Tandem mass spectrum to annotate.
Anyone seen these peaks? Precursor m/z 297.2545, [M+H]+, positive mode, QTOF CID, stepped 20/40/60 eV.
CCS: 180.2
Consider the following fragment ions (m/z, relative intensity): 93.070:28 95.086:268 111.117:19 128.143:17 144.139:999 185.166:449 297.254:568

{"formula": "C17H32N2O2", "groups": "alcohol; urea", "smiles": "CN(C(=O)NCC1CCCCCC1)C1CCC(CO)CC1", "name": "1-(cycloheptylmethyl)-3-[4-(hydroxymethyl)cyclohexyl]-3-methylurea"}
